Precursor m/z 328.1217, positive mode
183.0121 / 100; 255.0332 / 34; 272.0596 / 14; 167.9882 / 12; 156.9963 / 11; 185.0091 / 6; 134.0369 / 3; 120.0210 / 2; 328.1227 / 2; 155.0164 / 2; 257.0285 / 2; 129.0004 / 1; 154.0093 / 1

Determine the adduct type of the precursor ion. [M+H]+. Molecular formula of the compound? C15H21NO5S. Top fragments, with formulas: 272.0596 C11H14NO5S+, 255.0332 C11H11O5S+, 183.0121 C8H7O3S+, 156.9963 C6H5O3S+. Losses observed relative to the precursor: C4H8 (butene) to 272.0596. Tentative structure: CC(C)(C)NC(=O)CCS(=O)(=O)c1ccc2c(c1)OCCO2. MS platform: Bruker timsTOF Pro 2. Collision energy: stepped 20/40/60 eV. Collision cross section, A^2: 180.1.
